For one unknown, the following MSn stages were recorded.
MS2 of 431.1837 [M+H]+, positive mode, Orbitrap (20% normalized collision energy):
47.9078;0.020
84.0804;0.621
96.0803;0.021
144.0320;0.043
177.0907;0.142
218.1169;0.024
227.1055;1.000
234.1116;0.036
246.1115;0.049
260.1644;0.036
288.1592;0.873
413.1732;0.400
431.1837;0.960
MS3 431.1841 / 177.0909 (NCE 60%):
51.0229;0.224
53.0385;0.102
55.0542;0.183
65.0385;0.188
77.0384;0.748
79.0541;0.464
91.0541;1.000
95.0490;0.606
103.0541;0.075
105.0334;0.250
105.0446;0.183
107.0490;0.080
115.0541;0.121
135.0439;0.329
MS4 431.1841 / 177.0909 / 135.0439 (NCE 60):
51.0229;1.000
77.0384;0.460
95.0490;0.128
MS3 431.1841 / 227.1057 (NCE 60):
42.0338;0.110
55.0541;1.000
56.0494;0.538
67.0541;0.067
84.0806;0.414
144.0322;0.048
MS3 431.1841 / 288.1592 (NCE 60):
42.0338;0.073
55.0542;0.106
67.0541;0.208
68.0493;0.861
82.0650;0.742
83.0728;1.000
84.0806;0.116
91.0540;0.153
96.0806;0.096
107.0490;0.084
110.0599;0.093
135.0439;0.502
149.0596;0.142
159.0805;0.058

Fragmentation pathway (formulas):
C22H28ClN4O3+, minus C11H15ClN4O gives C11H13O2+, minus C3H6 gives C8H7O2+
C22H28ClN4O3+, minus C12H12O3 gives C10H16ClN4+
C22H28ClN4O3+, minus C5H6ClN3 gives C17H22NO3+
FORMULA: C22H27ClN4O3
SMILES: CN(c1ncc(Cl)cn1)C1CCN(C(=O)COc2cccc3c2OC(C)(C)C3)CC1
